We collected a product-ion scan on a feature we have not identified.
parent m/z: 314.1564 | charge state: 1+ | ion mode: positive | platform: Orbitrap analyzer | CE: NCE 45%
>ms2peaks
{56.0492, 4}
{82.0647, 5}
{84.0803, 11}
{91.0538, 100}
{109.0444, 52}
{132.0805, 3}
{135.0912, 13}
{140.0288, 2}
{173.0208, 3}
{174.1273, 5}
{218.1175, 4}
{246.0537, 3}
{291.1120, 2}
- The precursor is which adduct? [M+H]+
- Uncharged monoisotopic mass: 313.1500
- Main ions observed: 174.1273 C12H16N+, 91.0538 C7H7+, 84.0803 C5H10N+, 82.0647 C5H8N+, 56.0492 C3H6N+
- Telltale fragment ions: 91.0538 = benzyl/tropylium, 84.0803 = tetrahydropyridinium (piperidine type)
- Formula: C19H23NOS
- Annotated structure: CSc1ccc(OC2CCN(Cc3ccccc3)CC2)cc1
- Known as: 1-benzyl-4-piperidinyl 4-(methylsulfanyl)phenyl ether
